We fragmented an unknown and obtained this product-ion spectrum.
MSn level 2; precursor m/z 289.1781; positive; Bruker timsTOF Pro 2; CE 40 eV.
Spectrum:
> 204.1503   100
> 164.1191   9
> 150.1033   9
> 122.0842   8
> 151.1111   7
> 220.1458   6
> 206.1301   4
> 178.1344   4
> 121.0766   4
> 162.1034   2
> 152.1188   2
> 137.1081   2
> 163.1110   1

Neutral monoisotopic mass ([M+H]+): 289.1781 - 1.0073 = 288.1708 Da
Considering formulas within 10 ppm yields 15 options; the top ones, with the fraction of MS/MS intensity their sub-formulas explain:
C11H21FN6O2 -0.6 ppm, 100%
C16H23F3O +2.5 ppm, 91%
C14H20N6O +3.3 ppm, 100%
C18H24O3 -6.0 ppm, 91%
Fragment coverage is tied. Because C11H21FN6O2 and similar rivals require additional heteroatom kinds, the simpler C14H20N6O is chosen (+3.3 ppm; RDBE 8).
Reading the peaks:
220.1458 C12H18N3O+, loss of C2H3N3
206.1301 C11H16N3O+, loss of C3H5N3
204.1503 C12H18N3+, loss of C2H3N3O
178.1344 C10H16N3+, loss of C4H5N3O
164.1191 C9H14N3+, loss of C5H7N3O
150.1033 C8H12N3+, loss of C6H9N3O
122.0842 C7H10N2+, loss of C7H11N4O
121.0766 C7H9N2+, loss of C7H12N4O
Which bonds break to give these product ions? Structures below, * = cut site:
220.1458 *CC1(O)CCN(c2cc(C)nc(CC)n2)C1
206.1301 *C1(O)CCN(c2cc(C)nc(CC)n2)C1
204.1503 *CC1(*)CCN(c2cc(C)nc(CC)n2)C1
178.1344 *CCN(C*)c1cc(C)nc(CC)n1
Best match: CCc1nc(C)cc(N2CCC(O)(Cn3ccnn3)C2)n1 [C14H20N6O]
